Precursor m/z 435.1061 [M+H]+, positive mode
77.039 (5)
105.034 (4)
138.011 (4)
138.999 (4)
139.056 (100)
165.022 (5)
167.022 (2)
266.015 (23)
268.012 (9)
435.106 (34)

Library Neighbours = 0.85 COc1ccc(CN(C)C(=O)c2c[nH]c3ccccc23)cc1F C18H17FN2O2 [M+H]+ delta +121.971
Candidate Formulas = C9H23Cl2F3N8O2S (-1.3 ppm), C20H20ClFN4O2S (+2.0 ppm), C24H18O8 (-3.1 ppm), C23H19ClN4OS (+4.6 ppm); 301 CHNOPSFCl formulas within 10 ppm
Formula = C20H20ClFN4O2S
Fragments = 266.015 C11H9ClN3OS+; 139.056 C8H8FO+; 77.039 C6H5+
Rdbe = 12
Smiles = O=C(CSc1nnc(-c2ccccc2Cl)n1C)N(C)Cc1ccc(OC)c(F)c1
Instrument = Bruker timsTOF Pro 2
Collision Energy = 20/40/60 eV combined
Ccs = 203.1
